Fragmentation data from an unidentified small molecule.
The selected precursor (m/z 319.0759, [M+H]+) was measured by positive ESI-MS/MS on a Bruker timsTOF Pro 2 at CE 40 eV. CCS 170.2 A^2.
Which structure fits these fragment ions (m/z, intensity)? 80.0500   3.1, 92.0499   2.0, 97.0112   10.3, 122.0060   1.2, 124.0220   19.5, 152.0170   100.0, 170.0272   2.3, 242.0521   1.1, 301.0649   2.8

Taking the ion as [M+H]+, the neutral mass is 319.0759 - 1.0073 = 318.0686 Da.
81 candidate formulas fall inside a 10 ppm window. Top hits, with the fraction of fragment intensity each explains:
C12H15FN2O5S +0.2 ppm, 98%
C15H14N2O4S +3.8 ppm, 100%
C13H16F2N2OS2 +4.4 ppm, 98%
Coverage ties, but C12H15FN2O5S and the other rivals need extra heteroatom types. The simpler C15H14N2O4S is right (+3.8 ppm; RDBE 10).
So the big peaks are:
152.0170 C7H6NOS+, loss of C8H9NO3
124.0220 C6H6NS+, loss of C9H9NO4
80.0500 C5H6N+, loss of C10H9NO4S
Annotation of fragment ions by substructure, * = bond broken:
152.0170 *C(=O)c1csc(C2CC2)n1
124.0220 *c1csc(C2CC2)n1
Formula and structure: C15H14N2O4S; O=C(O)COc1cccc(NC(=O)c2csc(C3CC3)n2)c1
